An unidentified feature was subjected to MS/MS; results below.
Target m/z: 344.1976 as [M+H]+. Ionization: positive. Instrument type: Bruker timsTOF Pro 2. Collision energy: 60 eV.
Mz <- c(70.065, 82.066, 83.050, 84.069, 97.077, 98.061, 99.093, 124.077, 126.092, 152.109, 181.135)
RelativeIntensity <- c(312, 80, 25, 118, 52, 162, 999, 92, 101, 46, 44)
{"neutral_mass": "343.1896", "precursor_ion": "C19H26N3O3+", "fragments": "126.092 C7H12NO+, 99.093 C5H11N2+, 98.061 C5H8NO+, 84.069 C4H8N2+, 70.065 C4H8N+", "formula": "C19H25N3O3", "rdbe": "9", "groups": "amide, tertiary amine, benzene ring, piperazine", "smiles": "O=C(C1CCC1)N1CCN(CC(=O)N2CCOc3ccccc32)CC1", "name": "2-(4-cyclobutanecarbonylpiperazin-1-yl)-1-(3,4-dihydro-2H-1,4-benzoxazin-4-yl)ethan-1-one"}
